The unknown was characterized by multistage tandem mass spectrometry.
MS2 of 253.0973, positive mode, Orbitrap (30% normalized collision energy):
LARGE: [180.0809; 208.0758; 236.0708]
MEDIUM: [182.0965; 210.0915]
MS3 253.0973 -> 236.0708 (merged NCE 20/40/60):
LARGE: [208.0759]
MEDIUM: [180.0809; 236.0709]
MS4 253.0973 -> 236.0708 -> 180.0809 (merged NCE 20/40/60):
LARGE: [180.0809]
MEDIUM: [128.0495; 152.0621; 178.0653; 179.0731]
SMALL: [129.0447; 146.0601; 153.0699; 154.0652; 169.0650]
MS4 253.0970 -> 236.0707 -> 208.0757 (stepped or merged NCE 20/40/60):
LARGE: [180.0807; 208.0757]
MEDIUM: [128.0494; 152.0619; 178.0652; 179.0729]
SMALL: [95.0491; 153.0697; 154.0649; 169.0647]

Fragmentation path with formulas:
C15H13N2O2+ -(H3N)-> C15H10NO2+ -(C2O2)-> C13H10N+
C15H13N2O2+ -(H3N)-> C15H10NO2+ -(CO)-> C14H10NO+
- What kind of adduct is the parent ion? [M+H]+
- Based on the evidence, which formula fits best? C15H12N2O2
- Identify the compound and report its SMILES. NC(=O)N1c2ccccc2CC(=O)c2ccccc21
- Substance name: Oxcarbazepine
